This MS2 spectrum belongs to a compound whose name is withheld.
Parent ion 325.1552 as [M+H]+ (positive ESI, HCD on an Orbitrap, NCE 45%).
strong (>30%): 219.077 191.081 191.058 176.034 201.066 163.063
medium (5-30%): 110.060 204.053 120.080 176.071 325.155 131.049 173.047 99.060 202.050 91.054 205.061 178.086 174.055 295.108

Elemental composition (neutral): C19H20N2O3
Q: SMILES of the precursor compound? c1cccc(CC2N=C(C)c3c(ccc(OC)c3OC)NC2=O)c1
